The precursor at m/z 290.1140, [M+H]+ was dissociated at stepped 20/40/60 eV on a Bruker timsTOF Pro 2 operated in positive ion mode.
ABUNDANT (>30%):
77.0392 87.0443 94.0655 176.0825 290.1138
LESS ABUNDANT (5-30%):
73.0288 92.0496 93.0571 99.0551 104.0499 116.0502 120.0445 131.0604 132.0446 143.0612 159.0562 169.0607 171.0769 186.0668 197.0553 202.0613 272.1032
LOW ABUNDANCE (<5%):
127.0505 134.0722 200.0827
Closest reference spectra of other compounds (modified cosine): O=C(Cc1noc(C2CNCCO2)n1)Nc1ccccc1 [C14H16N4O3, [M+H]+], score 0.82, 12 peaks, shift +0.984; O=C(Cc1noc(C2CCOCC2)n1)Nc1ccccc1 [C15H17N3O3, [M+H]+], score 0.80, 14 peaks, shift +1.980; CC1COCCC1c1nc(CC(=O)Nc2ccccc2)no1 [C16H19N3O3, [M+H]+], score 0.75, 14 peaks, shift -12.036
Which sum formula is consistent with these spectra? C14H15N3O4
Major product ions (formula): 272.1032 C14H14N3O3+; 186.0668 C10H8N3O+; 176.0825 C9H10N3O+; 169.0607 C7H9N2O3+; 132.0446 C8H6NO+; 94.0655 C6H8N+; 87.0443 C4H7O2+; 77.0392 C6H5+
What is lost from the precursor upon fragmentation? H2O (water) to 272.1032
Any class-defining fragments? 77.0392 = phenyl
Structure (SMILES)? O=C(Cc1noc(C2COCCO2)n1)Nc1ccccc1
